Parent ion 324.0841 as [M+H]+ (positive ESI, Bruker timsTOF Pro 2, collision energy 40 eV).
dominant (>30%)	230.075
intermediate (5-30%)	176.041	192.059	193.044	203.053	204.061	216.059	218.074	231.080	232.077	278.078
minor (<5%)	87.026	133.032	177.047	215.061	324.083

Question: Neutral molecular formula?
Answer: C14H17N3O2S2
Question: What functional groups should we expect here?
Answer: carboxylic acid, thioether, thiophene, pyrimidine
Question: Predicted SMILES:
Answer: CSCCC(Nc1ncnc2sc3c(c12)CCC3)C(=O)O
